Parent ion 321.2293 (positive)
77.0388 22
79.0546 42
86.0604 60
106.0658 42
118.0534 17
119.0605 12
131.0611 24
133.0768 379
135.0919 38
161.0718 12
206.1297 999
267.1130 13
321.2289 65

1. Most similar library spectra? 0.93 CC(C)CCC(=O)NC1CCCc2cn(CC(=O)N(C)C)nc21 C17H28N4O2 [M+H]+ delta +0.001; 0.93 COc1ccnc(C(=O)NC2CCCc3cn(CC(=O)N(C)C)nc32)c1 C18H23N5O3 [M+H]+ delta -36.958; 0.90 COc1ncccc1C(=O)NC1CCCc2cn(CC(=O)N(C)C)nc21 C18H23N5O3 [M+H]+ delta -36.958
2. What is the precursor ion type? [M+H]+
3. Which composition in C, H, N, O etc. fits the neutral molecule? C17H28N4O2
4. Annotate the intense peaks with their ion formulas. 206.1297 C11H16N3O+; 133.0768 C8H9N2+; 86.0604 C4H8NO+
5. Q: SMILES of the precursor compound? CCC(CC)C(=O)NC1CCCc2cn(CC(=O)N(C)C)nc21
6. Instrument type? Bruker timsTOF Pro 2
7. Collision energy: 20/40/60 eV combined
8. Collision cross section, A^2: 179.9
